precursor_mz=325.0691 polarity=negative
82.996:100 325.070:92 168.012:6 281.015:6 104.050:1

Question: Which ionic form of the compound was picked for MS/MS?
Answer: [M-H]-
Question: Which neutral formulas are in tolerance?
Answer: C14H18N2O3S2 (+1.5 ppm), C13H14N2O8 (+4.2 ppm), C14H11ClN8 (-9.6 ppm); 82 CHNOPSFCl formulas within 10 ppm
Question: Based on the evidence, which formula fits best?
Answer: C14H18N2O3S2
Question: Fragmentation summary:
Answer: 168.012 C7H6NO2S-; 82.996 C4H3S-
Question: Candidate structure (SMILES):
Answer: COc1cc(NCc2cccs2)ccc1S(=O)(=O)N(C)C
Question: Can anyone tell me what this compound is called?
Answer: 2-methoxy-N,N-dimethyl-4-{[(thiophen-2-yl)methyl]amino}benzene-1-sulfonamide
Question: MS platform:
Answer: Bruker timsTOF Pro 2
Question: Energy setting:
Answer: stepped 20/40/60 eV
Question: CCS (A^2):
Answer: 176.6
